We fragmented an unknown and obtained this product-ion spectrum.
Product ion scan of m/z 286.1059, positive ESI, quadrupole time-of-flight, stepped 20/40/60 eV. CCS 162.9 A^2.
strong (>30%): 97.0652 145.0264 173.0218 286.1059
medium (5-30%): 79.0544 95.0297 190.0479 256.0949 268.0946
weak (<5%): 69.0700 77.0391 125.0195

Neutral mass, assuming [M+H-H2O]+: 286.1059 + 17.0033 = 303.1092 Da.
Elemental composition C14H16F3NO3 (+3.2 ppm, RDBE 6), picked from 42 formulas within 10 ppm.
Annotated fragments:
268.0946 C14H13F3NO+, loss of water (H2O)
256.0949 C13H13F3NO+, loss of formaldehyde (CH2O)
190.0479 C8H7F3NO+, loss of C6H8O
173.0218 C8H4F3O+, loss of C6H11NO
145.0264 C7H4F3+, loss of C7H11NO2
97.0652 C6H9O+, loss of C8H6F3NO
79.0544 C6H7+, loss of C8H8F3NO2
Substructures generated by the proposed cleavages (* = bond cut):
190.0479 *NC(=O)c1ccc(C(F)(F)F)cc1
173.0218 *C(=O)c1ccc(C(F)(F)F)cc1
145.0264 *c1ccc(C(F)(F)F)cc1
97.0652 *CC1(*)CCOCC1
Identity: N-[(4-hydroxyoxan-4-yl)methyl]-4-(trifluoromethyl)benzamide, C14H16F3NO3, structure O=C(NCC1(O)CCOCC1)c1ccc(C(F)(F)F)cc1.
